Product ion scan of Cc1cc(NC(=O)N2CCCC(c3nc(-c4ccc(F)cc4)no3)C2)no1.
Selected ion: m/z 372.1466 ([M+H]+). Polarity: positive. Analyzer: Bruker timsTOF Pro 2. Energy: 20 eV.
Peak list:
mass/charge & Abund \\
84.0817 & 0.039 \\
112.0763 & 0.087 \\
125.0351 & 0.241 \\
163.0310 & 0.024 \\
246.1044 & 0.058 \\
248.1201 & 1.000 \\
274.0993 & 0.072 \\
372.1475 & 0.056 \\
